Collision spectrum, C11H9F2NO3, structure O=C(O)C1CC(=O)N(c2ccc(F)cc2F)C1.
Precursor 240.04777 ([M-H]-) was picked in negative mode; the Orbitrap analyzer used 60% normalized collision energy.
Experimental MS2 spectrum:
m_z = { 41.99807, 55.01846, 88.01881, 89.00287, 99.00837, 105.03415, 110.01711, 120.02512, 128.03123, 128.05008, 133.04550, 134.00439, 136.02000, 146.06104, 148.05622, 149.04024, 150.03555, 156.04505, 175.04341, 176.05122 };
intensity = { 97, 203, 67, 155, 321, 74, 47, 290, 526, 340, 55, 57, 809, 62, 63, 47, 62, 1000, 134, 455 };
ann = ["CNO-", "C3H3O-", "C6H2N-", "", "C4H3O3-", "", "", "C7H3FN-", "C6H4F2N-", "", "", "C7HFNO-", "C7H3FNO-", "C9H8NO-", "C9H7FN-", "C9H6FO-", "C8H5FNO-", "C10H6NO-", "C10H6FNO-", "C10H7FNO-"]
